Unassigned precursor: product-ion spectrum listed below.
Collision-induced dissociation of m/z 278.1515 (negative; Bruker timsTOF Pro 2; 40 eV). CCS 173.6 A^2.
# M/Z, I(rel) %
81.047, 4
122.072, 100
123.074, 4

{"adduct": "[M-H]-", "precursor_ion": "C14H20N3O3-", "formula": "C14H21N3O3", "rdbe": "6", "smiles": "c1(NCC(C(=O)O)C2CCOCC2)cc(C)nc(C)n1"}
